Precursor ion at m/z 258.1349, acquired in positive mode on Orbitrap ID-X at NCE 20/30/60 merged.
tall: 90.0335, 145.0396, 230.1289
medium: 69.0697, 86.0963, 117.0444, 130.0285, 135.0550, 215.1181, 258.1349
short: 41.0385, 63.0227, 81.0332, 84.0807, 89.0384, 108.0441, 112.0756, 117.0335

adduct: [M+H]+
precursor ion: C13H16N5O+
formula: C13H15N5O
rdbe: 9
groups: amide; benzene ring; pyrrolidine
smiles: CC1CCCN1C(=O)c1ccc(-c2nn[nH]n2)cc1
